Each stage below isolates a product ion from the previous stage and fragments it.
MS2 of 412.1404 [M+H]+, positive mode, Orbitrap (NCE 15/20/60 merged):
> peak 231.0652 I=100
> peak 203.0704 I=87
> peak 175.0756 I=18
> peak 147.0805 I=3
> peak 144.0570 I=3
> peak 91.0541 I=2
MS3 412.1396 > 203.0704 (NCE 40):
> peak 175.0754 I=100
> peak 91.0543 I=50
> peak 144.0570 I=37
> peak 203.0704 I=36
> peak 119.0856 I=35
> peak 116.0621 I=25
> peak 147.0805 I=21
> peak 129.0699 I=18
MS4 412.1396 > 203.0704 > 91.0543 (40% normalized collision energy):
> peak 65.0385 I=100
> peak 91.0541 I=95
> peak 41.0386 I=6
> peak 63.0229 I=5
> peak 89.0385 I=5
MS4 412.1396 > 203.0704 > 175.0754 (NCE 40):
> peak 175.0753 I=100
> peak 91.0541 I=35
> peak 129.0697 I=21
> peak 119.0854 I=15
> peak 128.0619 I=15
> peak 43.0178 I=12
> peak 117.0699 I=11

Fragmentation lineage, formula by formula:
C22H22NO7+ -(C10H11NO4)-> C12H11O3+ -(C5H4O3)-> C7H7+
C22H22NO7+ -(C10H11NO4)-> C12H11O3+ -(CO)-> C11H11O2+
Proposed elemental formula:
C22H21NO7
Compound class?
Amino acids, peptides, and analogues
Inferred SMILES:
Cc1cc(O)c2c(C)c(CC(=O)NC(Cc3ccc(O)cc3)C(=O)O)c(=O)oc2c1
Putative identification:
EiM07-29502
